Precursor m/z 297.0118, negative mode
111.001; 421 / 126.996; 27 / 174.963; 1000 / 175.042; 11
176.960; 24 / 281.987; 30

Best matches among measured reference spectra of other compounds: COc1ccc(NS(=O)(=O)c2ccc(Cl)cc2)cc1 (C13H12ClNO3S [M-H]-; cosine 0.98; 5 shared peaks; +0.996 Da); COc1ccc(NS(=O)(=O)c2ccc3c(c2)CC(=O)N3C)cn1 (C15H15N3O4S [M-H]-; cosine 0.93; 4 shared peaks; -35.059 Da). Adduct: [M-H]-. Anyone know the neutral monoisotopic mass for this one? 298.0179. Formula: C12H11ClN2O3S. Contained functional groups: methoxy, sulfonamide, benzene ring, pyridine, aryl chloride. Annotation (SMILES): COc1ccc(NS(=O)(=O)c2ccc(Cl)cc2)cn1. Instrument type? Bruker timsTOF Pro 2. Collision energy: 40 eV. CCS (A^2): 164.2.
